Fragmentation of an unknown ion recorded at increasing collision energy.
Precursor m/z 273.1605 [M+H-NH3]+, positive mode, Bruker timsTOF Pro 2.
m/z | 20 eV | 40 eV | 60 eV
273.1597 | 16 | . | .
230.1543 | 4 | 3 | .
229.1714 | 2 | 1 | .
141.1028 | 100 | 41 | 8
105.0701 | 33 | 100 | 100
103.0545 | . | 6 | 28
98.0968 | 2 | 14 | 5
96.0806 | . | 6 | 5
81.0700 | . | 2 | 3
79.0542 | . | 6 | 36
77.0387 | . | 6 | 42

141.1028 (C7H13N2O+) is most intense at low collision energy but is overtaken by 105.0701 (C8H9+) at high collision energy.
Q: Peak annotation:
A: 141.1028 C7H13N2O+, 105.0701 C8H9+, 103.0545 C8H7+, 98.0968 C6H12N+, 79.0542 C6H7+, 77.0387 C6H5+
Q: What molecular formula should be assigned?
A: C16H23N3O2
Q: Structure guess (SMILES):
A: Cc1cccc(CC(=O)N2CCCCC2CNC(N)=O)c1
